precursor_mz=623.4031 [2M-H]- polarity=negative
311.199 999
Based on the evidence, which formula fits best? C16H28N2O4
MS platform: Bruker timsTOF Pro 2
CE: 40 eV
Collision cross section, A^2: 251.1
